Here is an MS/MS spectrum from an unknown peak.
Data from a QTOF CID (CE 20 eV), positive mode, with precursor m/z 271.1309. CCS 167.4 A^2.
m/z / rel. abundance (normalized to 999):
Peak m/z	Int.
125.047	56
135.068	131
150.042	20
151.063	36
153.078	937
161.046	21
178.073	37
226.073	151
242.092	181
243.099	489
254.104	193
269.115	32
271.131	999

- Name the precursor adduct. [M+H]+
- Determine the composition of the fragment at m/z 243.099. C11H11N6O+
- MolecularFormula: C13H14N6O
- What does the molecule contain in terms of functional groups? aniline nitrogen; benzene ring; pyrazole
- SMILES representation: CCNc1n[nH]c(N)c1-c1nc(-c2ccccc2)no1
